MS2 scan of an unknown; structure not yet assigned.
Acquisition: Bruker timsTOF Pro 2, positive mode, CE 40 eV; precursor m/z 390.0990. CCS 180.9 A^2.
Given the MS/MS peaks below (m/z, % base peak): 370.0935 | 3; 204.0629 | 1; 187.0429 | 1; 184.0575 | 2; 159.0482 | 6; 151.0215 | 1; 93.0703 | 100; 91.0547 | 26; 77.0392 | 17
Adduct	[M+H]+
Precursor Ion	C17H19F3NO4S+
Formula	C17H18F3NO4S
Groups	amide; benzene ring; trifluoromethyl
Smiles	O=C(C1CC12CCS(=O)(=O)CC2)N1CCOc2ccc(C(F)(F)F)cc21
Name	1-[6-(trifluoromethyl)-3,4-dihydro-2H-1,4-benzoxazine-4-carbonyl]-6lambda6-thiaspiro[2.5]octane-6,6-dione
